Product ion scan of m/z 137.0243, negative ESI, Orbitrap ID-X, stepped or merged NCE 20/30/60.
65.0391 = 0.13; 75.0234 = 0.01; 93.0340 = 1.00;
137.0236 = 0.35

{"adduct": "[M-H]-", "neutral_mass": "138.0317", "formula": "C7H6O3", "class": "Benzoic acids and derivatives", "np_class": "Shikimates and Phenylpropanoids / Phenolic acids (C6-C1) / Simple phenolic acids", "smiles": "O=C(O)c1ccccc1O", "name": "salicylic acid"}
